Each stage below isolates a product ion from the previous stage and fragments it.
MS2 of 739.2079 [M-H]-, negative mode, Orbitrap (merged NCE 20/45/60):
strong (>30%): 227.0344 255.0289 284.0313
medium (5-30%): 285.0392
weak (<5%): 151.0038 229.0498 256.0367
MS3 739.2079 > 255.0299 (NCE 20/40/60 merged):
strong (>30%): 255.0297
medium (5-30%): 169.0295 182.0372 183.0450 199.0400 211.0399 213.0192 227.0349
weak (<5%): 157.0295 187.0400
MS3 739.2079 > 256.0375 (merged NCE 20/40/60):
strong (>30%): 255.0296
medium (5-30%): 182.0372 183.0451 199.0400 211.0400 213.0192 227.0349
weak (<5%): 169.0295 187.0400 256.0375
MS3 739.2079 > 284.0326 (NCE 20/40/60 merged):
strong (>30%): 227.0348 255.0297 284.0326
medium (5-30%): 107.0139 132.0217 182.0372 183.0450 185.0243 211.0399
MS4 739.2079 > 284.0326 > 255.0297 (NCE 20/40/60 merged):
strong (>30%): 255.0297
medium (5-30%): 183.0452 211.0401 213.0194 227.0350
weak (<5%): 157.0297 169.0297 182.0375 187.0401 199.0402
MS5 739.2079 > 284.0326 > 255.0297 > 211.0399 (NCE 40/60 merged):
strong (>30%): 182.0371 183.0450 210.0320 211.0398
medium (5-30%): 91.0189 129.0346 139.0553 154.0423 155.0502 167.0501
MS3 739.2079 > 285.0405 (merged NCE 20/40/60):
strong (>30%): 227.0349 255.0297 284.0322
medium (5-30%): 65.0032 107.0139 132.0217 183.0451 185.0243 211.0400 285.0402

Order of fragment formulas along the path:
C33H39O19- -(C19H32O14)-> C14H7O5-
C33H39O19- -(C19H31O14)-> C14H8O5-
C33H39O19- -(C18H31O13)-> C15H8O6- -(CHO)-> C14H7O5- -(CO2)-> C13H7O3-
C33H39O19- -(C18H30O13)-> C15H9O6-
1. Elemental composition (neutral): C33H40O19
2. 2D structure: CC1OC(OCC2OC(Oc3c(-c4ccc(O)cc4)oc4cc(O)cc(O)c4c3=O)C(OC3OC(C)C(O)C(O)C3O)C(O)C2O)C(O)C(O)C1O
3. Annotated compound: Clitorin
